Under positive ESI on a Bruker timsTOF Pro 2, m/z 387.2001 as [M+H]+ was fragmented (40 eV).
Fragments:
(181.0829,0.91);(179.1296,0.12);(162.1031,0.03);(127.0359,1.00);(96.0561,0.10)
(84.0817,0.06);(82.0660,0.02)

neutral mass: 386.1918
precursor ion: C21H25F2N4O+
fragments: 181.0829 C11H11F2+; 179.1296 C9H15N4+; 127.0359 C7H5F2+; 96.0561 C4H6N3+; 84.0817 C5H10N+
formula: C21H24F2N4O
rdbe: 11
smiles: c1cc(F)cc(F)c1C1(C(=O)N2CCC(Nc3cccnn3)CC2)CCCC1
